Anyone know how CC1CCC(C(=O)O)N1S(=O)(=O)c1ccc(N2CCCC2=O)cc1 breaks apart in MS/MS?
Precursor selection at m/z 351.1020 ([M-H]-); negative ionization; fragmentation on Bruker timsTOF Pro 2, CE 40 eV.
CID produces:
intense [above 30% of base peak] at m/z 160.0769,224.0397.
moderate [5-30%] at m/z 176.0714.
